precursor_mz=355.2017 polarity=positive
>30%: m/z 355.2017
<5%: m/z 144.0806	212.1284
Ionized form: [M+H]+
MolecularFormula: C21H26N2O3
Interpreted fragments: 144.0806 C10H10N+
Biosynthetic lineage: Alkaloids / Tryptophan alkaloids / Yohimbine-like alkaloids
Annotation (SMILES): COC(=O)C1C(O)CCC2CN3CCc4c([nH]c5ccccc45)C3CC21
Substance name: .beta.-Yohimbine
Where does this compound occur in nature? Catharanthus roseus, Rauvolfia serpentina, Uncaria callophylla and others
Which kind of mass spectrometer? Orbitrap ID-X
Collision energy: 20% (normalized)
